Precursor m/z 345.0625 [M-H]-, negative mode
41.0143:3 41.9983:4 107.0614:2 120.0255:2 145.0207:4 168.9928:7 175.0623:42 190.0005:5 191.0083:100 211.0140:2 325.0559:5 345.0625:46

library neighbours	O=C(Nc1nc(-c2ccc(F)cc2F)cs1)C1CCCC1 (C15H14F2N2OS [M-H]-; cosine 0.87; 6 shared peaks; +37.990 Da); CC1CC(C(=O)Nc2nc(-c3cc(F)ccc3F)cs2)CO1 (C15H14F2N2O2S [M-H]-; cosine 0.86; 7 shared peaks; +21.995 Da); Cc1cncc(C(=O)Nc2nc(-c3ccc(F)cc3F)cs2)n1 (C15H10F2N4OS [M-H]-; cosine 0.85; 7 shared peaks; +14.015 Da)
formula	C16H12F2N4OS
precursor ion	C16H11F2N4OS-
fragments	325.0559 C16H10FN4OS-; 191.0083 C9H4FN2S-; 190.0005 C9H3FN2S-
name	N-[4-(2,4-Difluorophenyl)-1,3-thiazol-2-yl]-5,6-dimethylpyrimidine-4-carboxamide
smiles	Cc1ncnc(C(=O)Nc2nc(-c3ccc(F)cc3F)cs2)c1C
instrument	Orbitrap ID-X, MSn scans merged into one pseudo-MS2
collision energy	merged NCE 20/40/45/60
